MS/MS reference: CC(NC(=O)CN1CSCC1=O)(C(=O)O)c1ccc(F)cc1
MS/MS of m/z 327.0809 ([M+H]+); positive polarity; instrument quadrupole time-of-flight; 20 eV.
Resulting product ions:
strong (>30%): 144.0117 138.0717 167.0507 116.0168
medium (5-30%): 121.0451 281.0759 88.0218 161.0386
